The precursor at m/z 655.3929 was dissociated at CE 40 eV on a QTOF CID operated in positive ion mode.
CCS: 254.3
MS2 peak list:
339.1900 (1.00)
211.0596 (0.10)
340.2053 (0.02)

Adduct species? [2M+Na]+. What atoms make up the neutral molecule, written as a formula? C16H24N6O. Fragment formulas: 339.1900 C16H24N6NaO+; 211.0596 C9H8N4NaO+. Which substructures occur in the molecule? amide; tertiary amine; piperidine; pyrimidine. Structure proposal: Cc1cc(C)n2nc(CC(=O)N3CCC(N(C)C)CC3)nc2n1. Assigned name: 2-{5,7-dimethyl-[1,2,4]triazolo[1,5-a]pyrimidin-2-yl}-1-[4-(dimethylamino)piperidin-1-yl]ethan-1-one.
